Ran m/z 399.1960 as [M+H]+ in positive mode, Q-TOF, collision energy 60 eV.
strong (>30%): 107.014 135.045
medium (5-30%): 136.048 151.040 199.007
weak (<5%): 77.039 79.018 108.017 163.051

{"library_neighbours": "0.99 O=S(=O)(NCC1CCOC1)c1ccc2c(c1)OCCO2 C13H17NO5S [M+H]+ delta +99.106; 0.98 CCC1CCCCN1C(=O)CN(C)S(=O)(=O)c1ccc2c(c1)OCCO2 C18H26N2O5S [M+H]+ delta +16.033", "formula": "C19H30N2O5S", "fragments": "199.007 C8H7O4S+; 135.045 C8H7O2+; 107.014 C6H3O2+", "smiles": "CC(C)CN(CC(C)C)C(=O)CN(C)S(=O)(=O)c1ccc2c(c1)OCCO2"}
